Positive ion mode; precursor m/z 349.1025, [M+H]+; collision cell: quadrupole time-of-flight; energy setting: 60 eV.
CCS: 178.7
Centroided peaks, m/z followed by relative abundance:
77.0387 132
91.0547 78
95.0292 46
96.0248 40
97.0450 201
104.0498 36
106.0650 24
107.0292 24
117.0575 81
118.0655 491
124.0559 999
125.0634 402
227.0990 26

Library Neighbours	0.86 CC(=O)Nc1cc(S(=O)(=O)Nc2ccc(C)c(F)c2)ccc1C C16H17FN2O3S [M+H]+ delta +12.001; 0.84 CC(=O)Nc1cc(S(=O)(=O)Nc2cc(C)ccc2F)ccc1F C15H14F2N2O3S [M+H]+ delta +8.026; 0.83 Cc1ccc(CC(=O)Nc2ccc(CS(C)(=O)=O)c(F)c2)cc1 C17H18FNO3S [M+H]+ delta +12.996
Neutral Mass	348.0944
Formula	C17H17FN2O3S
Precursor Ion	C17H18FN2O3S+
Fragments	124.0559 C7H7FN+, 118.0655 C8H8N+, 117.0575 C8H7N+, 97.0450 C6H6F+, 77.0387 C6H5+
Diagnostic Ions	91.0547 = benzyl/tropylium; 77.0387 = phenyl
Smiles	CC(=O)N1CCc2ccc(S(=O)(=O)Nc3ccc(F)cc3C)cc21
Name	1-acetyl-N-(4-fluoro-2-methylphenyl)-2,3-dihydro-1H-indole-6-sulfonamide
